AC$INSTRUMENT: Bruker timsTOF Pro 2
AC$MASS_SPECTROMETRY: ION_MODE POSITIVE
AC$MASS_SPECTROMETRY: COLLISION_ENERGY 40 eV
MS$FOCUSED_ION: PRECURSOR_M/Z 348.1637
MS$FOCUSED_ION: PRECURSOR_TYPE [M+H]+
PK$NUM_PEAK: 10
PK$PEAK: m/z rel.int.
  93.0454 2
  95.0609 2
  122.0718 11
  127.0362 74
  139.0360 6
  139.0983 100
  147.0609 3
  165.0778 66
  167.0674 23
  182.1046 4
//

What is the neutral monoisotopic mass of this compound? 347.1558. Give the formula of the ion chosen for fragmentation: C17H20F2N5O+. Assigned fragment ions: 167.0674 C10H9F2+; 165.0778 C7H9N4O+; 139.0983 C6H11N4+; 127.0362 C7H5F2+; 122.0718 C6H8N3+. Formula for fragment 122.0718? C6H8N3+. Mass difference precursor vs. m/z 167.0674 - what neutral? C7H11N5O. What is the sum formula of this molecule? C17H19F2N5O. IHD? 10. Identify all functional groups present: aniline nitrogen; urea; benzene ring; pyrimidine; aryl fluoride. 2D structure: c1(F)cccc(F)c1C1(NC(=O)Nc2nccc(N(C)C)n2)CCC1.
